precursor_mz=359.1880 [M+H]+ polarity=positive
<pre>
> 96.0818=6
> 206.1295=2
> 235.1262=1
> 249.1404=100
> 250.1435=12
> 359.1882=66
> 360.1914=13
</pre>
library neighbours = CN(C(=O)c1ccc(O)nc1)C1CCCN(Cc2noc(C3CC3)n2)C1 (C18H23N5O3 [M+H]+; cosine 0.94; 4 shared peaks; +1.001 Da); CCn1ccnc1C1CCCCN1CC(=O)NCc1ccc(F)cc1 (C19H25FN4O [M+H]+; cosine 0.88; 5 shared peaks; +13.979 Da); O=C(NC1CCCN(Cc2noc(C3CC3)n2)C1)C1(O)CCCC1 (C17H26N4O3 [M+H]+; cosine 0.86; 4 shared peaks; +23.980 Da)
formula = C19H23FN4O2
precursor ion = C19H24FN4O2+
fragments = 249.1404 C14H18FN2O+, 96.0818 C6H10N+
smiles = Cc1ccc(F)c(C(=O)NC2CCCN(Cc3noc(C4CC4)n3)C2)c1
instrument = Bruker timsTOF Pro 2
collision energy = 20 eV
ccs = 189.5
